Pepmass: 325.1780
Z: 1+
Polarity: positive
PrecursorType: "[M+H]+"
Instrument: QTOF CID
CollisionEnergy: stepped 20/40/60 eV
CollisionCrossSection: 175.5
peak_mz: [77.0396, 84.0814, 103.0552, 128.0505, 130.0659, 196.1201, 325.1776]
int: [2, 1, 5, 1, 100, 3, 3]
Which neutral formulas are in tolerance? C15H29ClO5 (+1.1 ppm), C16H33ClS2 (-1.5 ppm), C15H25N4O2P (-2.4 ppm), C17H20N6O (+2.7 ppm), C18H25FO4 (-9.1 ppm); 35 CHNOPSFCl formulas within 10 ppm. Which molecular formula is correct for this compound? C17H20N6O. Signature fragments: 77.0396 = phenyl. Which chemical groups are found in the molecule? amide; tertiary amine; benzene ring; indole; piperidine. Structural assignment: NC(=O)c1ncn(C2CCCN(Cc3cccc4cc[nH]c34)C2)n1.
